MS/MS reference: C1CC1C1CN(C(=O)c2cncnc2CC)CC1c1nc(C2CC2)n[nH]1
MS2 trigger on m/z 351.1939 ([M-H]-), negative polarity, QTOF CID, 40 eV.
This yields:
     Ion m/z            I
    117.0431           29
    121.0638          231
    134.0706           62
    147.0802          142
    176.0987           31
    186.1075           35
    188.1201         1000
    217.1464          204
    351.1936           38
